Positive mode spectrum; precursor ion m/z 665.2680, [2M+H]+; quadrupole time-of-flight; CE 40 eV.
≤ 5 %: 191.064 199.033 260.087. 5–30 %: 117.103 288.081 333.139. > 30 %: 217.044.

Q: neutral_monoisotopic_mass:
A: 332.1307
Q: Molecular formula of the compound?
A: C16H20N4O2S
Q: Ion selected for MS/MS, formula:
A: C32H41N8O4S2+
Q: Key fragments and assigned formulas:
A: 217.044 C11H9N2OS+, 117.103 C5H13N2O+
Q: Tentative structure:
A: Cc1cc(-c2ncccc2NC(=O)NC(C)C(=O)N(C)C)cs1
